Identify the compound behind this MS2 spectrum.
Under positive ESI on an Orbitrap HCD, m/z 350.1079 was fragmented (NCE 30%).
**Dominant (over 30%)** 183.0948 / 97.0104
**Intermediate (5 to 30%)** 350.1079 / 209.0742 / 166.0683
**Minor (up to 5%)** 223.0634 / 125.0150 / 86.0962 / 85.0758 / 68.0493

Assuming [M+H]+, what neutral mass results? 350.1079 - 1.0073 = 349.1006 Da.
Of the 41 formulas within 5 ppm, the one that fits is C17H20ClN3OS (-2.7 ppm, RDBE 9).
Main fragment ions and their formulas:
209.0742 C10H13N2OS+, loss of C7H8ClN
183.0948 C9H15N2S+, loss of C8H6ClNO
166.0683 C9H12NS+, loss of C8H9ClN2O
97.0104 C5H5S+, loss of C12H16ClN3O
86.0962 C5H12N+, loss of C12H9ClN2OS
Substructures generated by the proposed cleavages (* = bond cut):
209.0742 *C(=O)NC1CCN(Cc2ccsc2)C1
183.0948 *NC1CCN(Cc2ccsc2)C1
166.0683 *C1CCN(Cc2ccsc2)C1
97.0104 *Cc1ccsc1
So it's O=C(NCc1ccc(Cl)cc1)NC1CCN(Cc2ccsc2)C1, which fits C17H20ClN3OS.
